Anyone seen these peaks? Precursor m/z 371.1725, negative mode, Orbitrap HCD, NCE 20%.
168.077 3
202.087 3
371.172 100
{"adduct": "[M-H]-", "neutral_mass": "372.1798", "candidate_formulas": "C19H24N4O4 (+0.1 ppm), C17H32ClF2O2P (+0.3 ppm), C11H28N6O6S (+1.8 ppm), C14H24F4N4O3 (+3.6 ppm), C18H29ClN2O4 (-4.9 ppm); 37 CHNOPSFCl formulas within 5 ppm", "formula": "C19H24N4O4", "groups": "amide, benzene ring, pyrimidine", "smiles": "c1(CNC(=O)C(NC(=O)c2ccccc2)C(C)C)cc(=O)n(C)c(=O)n1C"}
